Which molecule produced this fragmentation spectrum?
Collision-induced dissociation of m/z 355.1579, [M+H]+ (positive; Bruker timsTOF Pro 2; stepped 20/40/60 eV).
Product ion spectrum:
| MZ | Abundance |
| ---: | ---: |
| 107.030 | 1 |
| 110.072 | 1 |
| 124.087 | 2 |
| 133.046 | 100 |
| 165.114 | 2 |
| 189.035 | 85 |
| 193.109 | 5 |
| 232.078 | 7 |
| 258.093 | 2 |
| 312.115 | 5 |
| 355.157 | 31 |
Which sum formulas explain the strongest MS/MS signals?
312.115 C17H15FN3O2+, 232.078 C13H11FNO2+, 189.035 C11H6FO2+, 133.046 C9H6F+
Write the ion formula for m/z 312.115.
C17H15FN3O2+
Formula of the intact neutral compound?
C19H19FN4O2
Proposed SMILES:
Cn1cc(N2CCN(C(=O)c3ccc(-c4ccc(F)cc4)o3)CC2)cn1
